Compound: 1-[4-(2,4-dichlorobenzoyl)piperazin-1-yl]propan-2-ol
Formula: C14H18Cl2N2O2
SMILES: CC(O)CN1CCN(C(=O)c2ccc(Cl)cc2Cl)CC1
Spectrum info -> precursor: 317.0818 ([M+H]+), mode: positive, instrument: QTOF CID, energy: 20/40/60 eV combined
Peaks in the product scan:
#mass/charge|rel_int
108.9844|8
144.9612|32
172.9573|100
215.9986|4
242.0141|7
256.0296|2
274.0402|8
299.0718|8
317.0825|65
